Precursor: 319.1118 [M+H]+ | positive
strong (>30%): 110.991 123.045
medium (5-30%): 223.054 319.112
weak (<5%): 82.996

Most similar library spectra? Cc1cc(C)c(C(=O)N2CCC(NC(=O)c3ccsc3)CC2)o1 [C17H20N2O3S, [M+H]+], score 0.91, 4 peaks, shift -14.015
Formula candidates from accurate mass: C24H14O (+0.2 ppm), C16H18N2O3S (+2.2 ppm), C14H23O4PS (-3.0 ppm); 66 CHNOPSFCl formulas within 10 ppm
Chemical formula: C16H18N2O3S
Q: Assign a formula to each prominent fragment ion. 223.054 C10H11N2O2S+; 123.045 C7H7O2+; 110.991 C5H3OS+; 82.996 C4H3S+
Tentative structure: Cc1cc(C)c(C(=O)N2CCN(C(=O)c3ccsc3)CC2)o1
MS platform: Bruker timsTOF Pro 2
Which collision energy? stepped 20/40/60 eV
Collision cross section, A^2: 173.4
